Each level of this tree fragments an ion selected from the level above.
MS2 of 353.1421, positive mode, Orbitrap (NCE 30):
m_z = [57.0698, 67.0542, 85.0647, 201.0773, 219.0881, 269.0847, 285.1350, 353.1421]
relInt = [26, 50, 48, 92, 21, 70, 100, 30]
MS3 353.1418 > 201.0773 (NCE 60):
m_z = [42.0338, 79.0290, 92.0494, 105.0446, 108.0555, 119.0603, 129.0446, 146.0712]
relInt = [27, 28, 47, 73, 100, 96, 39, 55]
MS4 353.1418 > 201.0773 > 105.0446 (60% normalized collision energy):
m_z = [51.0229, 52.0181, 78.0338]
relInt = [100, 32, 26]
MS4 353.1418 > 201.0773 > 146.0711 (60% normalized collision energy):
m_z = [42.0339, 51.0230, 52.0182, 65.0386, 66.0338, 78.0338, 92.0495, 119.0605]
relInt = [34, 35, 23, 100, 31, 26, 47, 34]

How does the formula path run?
C16H19F2N4O3+ -(C6H10F2O2)-> C10H9N4O+ -(C4H4N2O)-> C6H5N2+
C16H19F2N4O3+ -(C6H10F2O2)-> C10H9N4O+ -(C2HNO)-> C8H8N3+
Which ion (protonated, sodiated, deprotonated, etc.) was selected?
[M+H]+
Assigned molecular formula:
C16H18F2N4O3
In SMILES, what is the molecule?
Cc1c(C(=O)Nc2ccc(OC(F)F)nc2)cnn1C1CCOCC1
